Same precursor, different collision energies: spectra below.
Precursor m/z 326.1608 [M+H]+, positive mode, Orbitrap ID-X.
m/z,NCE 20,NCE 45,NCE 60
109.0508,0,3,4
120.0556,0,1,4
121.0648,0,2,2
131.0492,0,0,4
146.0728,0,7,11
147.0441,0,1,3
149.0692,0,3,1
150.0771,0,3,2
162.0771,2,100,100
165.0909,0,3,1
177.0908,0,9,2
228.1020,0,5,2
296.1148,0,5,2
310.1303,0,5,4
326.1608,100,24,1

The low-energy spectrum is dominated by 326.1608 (C17H20N5O2+), the high-energy spectrum by 162.0771 (C7H8N5+).
From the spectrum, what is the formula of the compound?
C17H19N5O2
Q: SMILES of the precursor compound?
COc1cc2c(cc1OC)CN(c1cc(C)nc3ncnn13)CC2
